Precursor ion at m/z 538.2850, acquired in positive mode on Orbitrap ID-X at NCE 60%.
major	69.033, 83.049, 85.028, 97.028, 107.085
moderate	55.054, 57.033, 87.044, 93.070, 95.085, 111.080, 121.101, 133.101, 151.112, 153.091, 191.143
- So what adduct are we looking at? [M+NH4]+
- Possible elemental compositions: C19H41ClN4O10 (+0.1 ppm), C23H35F3N4O6 (+0.6 ppm), C24H40O12 (-1.5 ppm), C25H35F2N6O2P (-3.0 ppm), C20H41N8O2PS2 (-3.8 ppm); 141 CHNOPSFCl formulas within 5 ppm
- State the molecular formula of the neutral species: C24H40O12
- What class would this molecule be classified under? Fatty Acyls / Fatty acyl glycosides
- NP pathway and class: Terpenoids; Apocarotenoids
- Annotated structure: CC(C=CC1(O)C(C)CC(=O)CC1(C)C)OC1OC(COC2OCC(O)C(O)C2O)C(O)C(O)C1O
- Taxonomic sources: Alangium platanifolium
